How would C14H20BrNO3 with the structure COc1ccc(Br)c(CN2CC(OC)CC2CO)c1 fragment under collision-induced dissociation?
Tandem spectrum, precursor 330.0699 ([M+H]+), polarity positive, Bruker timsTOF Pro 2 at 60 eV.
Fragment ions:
Large	91.0544 [C7H7+], 120.0572 [C8H8O+], 90.0464 [C7H6+], 198.9752 [C8H8BrO+], 89.0387 [C7H5+], 168.9651 [C7H6Br+], 105.0338 [C7H5O+]
Medium	77.0386 [C6H5+], 119.0493 [C8H7O+]
Ion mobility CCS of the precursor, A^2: 162.6
